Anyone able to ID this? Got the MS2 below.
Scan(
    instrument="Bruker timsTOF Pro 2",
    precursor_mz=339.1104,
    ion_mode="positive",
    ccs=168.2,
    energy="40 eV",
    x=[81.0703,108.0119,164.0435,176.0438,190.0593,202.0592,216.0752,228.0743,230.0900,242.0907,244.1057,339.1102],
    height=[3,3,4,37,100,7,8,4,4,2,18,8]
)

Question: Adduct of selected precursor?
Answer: [M+H]+
Question: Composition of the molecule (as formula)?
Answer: C12H17F3N4O2S
Question: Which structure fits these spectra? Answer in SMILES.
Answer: CS(=O)(=O)NCC1CCCN(c2nccc(C(F)(F)F)n2)C1
